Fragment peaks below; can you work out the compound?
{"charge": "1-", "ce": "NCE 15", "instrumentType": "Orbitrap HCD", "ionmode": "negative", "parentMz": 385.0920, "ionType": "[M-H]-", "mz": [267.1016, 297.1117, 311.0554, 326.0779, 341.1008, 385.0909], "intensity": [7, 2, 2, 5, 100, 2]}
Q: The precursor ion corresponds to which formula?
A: C20H17O8-
Q: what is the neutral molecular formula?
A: C20H18O8
Q: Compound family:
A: Benzene and substituted derivatives / Biphenyls and derivatives
Q: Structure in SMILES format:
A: Oc1ccc(-c2c(O)cc(C3=CC(=O)CC(OC)C(=O)O3)c(OC)c2O)cc1
Q: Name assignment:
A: 7-[3,5-dihydroxy-4-(4-hydroxyphenyl)-2-methoxyphenyl]-3-methoxy-3,4-dihydrooxepine-2,5-dione
